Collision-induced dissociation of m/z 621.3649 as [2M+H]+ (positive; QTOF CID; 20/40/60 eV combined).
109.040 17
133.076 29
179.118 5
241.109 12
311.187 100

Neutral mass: 310.1794
Elemental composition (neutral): C18H22N4O
For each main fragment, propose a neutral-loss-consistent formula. 311.187 C18H23N4O+, 133.076 C8H9N2+, 109.040 C5H5N2O+
Identify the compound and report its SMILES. CCC(CC)n1ncc(C(=O)Nc2ccccc2CC#N)c1C
Compound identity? N-[2-(cyanomethyl)phenyl]-5-methyl-1-(pentan-3-yl)-1H-pyrazole-4-carboxamide
